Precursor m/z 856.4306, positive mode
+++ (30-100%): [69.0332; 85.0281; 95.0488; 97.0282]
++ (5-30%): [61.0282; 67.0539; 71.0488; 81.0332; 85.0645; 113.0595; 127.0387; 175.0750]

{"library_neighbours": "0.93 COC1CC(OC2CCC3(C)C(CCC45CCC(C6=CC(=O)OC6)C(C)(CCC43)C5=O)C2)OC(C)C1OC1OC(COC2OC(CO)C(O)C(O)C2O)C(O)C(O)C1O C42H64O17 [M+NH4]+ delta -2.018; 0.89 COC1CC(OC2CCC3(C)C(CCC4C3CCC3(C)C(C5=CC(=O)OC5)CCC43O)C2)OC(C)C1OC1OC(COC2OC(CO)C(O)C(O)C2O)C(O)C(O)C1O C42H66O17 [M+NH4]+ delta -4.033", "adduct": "[M+NH4]+", "neutral_mass": "838.3987", "formula": "C42H62O17", "fragments": "95.0488 C6H7O+, 85.0281 C4H5O2+, 69.0332 C4H5O+", "smiles": "COC1CC(OC2CCC3(C)C(CCC45OC46CC=C(C4=CC(=O)OC4)C6(C)CCC35)C2)OC(C)C1OC1OC(COC2OC(CO)C(O)C(O)C2O)C(O)C(O)C1O", "name": "Dehydroadynerigenin beta-neritrioside", "reported_from": "Nerium oleander", "instrument": "Orbitrap ID-X", "collision_energy": "60% (normalized)"}
